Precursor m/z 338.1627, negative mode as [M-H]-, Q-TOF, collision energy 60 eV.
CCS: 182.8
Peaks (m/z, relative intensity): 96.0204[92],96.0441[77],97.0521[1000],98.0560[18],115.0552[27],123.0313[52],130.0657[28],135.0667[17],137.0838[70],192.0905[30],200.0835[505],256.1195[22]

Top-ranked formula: C18H21N5O2. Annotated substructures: amide, benzene ring. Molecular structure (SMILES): CC(=O)N1Cc2ccccc2CC1C(=O)Nc1nnc(C)n1C1CC1.
